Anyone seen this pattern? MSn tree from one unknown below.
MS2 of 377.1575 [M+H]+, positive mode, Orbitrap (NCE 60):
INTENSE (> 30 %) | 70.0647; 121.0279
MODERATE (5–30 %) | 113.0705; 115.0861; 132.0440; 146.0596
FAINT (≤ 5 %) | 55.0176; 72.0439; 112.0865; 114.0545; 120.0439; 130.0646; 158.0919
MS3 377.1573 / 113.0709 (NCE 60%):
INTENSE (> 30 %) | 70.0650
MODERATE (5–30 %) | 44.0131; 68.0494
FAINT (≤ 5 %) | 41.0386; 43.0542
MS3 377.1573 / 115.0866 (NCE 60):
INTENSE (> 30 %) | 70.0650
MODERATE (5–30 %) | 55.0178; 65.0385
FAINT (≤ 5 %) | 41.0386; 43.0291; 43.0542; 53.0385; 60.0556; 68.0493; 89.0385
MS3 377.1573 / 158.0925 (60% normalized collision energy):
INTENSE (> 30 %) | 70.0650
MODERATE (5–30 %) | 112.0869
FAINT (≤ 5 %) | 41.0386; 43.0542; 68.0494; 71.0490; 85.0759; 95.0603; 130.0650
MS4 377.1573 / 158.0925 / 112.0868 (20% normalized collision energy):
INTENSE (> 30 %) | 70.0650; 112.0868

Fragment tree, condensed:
C16H21N6O5+, minus C11H12N4O4 gives C5H9N2O+
C16H21N6O5+, minus C11H10N4O4 gives C5H11N2O+
C16H21N6O5+, minus C10H9N3O3 gives C6H12N3O2+, minus CH2O2 gives C5H10N3+
Formula: C16H20N6O5
Smiles: NC(=O)NCCCC(NC(=O)CCn1nnc2ccccc2c1=O)C(=O)O
